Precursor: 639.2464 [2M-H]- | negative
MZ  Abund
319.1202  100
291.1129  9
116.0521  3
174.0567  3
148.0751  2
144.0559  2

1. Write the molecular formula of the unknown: C18H16N4O2
2. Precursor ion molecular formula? C36H31N8O4-
3. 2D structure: O=C(c1ccc(-n2ccnn2)cc1)N1CCCc2cccc(O)c21
4. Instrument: Bruker timsTOF Pro 2
5. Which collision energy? 40 eV
6. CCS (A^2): 243.8
